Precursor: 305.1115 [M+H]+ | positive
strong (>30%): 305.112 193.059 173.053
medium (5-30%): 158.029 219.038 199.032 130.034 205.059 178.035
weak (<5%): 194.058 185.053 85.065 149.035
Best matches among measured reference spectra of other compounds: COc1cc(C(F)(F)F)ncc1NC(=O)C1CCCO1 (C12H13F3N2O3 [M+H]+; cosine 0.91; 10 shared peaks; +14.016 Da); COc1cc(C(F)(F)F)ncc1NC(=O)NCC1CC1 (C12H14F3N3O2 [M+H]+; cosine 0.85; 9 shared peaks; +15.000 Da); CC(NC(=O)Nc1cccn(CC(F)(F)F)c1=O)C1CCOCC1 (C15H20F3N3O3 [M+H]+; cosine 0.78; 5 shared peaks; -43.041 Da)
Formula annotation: C13H15F3N2O3
Main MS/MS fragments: 219.038 C8H6F3N2O2+; 205.059 C8H8F3N2O+; 193.059 C7H8F3N2O+
Structural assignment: COc1cc(C(F)(F)F)ncc1NC(=O)C1CCCOC1
Which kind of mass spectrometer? Bruker timsTOF Pro 2
CE: stepped 20/40/60 eV
Collision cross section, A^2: 164.6
